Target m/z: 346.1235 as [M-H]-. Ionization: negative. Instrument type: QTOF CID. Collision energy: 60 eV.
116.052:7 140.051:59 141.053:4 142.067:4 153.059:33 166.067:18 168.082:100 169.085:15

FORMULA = C17H21N3O3S
SMILES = O=S(=O)(N1CC=C(c2c[nH]c3ccccc23)CC1)N1CCOCC1
